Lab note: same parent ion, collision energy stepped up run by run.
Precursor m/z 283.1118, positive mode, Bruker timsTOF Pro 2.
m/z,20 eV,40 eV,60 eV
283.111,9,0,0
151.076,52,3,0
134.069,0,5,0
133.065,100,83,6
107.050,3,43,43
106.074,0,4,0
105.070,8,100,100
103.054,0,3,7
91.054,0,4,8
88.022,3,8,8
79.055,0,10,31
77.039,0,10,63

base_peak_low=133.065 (C9H9O+); base_peak_high=105.070 (C8H9+)
So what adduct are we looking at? [M+H]+
MS2 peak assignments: 151.076 C9H11O2+, 133.065 C9H9O+, 107.050 C7H7O+, 105.070 C8H9+, 79.055 C6H7+, 77.039 C6H5+
What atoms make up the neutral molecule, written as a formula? C13H18N2O3S
Structure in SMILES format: O=C(NCc1ccccc1OCCO)C1CSCN1
